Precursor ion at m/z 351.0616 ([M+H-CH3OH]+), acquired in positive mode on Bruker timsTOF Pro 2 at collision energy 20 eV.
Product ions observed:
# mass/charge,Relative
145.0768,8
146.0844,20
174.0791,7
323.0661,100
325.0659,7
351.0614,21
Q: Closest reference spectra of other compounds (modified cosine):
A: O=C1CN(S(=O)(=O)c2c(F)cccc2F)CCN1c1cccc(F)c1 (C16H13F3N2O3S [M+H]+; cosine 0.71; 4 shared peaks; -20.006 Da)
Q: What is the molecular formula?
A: C17H16F2N2O4S
Q: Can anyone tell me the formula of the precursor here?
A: C16H13F2N2O3S+
Q: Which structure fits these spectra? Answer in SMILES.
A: COCN1C(=O)CCc2cc(NS(=O)(=O)c3ccc(F)cc3F)ccc21
